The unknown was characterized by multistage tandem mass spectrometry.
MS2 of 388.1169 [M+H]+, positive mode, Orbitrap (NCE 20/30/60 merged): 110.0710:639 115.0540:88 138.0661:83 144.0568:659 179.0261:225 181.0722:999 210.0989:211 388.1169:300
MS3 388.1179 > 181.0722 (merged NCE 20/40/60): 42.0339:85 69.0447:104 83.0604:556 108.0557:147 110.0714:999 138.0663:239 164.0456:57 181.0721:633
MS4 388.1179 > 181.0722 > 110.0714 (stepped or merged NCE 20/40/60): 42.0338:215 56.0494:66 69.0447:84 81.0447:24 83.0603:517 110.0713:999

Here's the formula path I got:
C18H19ClN5O3+ -(C11H10ClNO)-> C7H9N4O2+ -(C2HNO2)-> C5H8N3+
formula	C18H18ClN5O3
smiles	Cn1ccnc1C1(CNC(=O)C2CC2c2ccc(Cl)cc2)NC(=O)NC1=O
